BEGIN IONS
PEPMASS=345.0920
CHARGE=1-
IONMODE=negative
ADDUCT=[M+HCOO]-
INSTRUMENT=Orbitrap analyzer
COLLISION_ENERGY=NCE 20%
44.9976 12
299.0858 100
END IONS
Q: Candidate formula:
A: C16H16N2O2S
Q: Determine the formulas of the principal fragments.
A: 299.0858 C16H15N2O2S-
Q: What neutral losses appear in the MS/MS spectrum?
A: CH2O2 (formic acid from the adduct) to 299.0858
Q: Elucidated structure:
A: CCN1C(=O)Cc2cc(C(=O)NCc3cccs3)ccc21
Q: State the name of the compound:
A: 1-ETHYL-2-OXO-N-[(THIOPHEN-2-YL)METHYL]-2,3-DIHYDRO-1H-INDOLE-5-CARBOXAMIDE
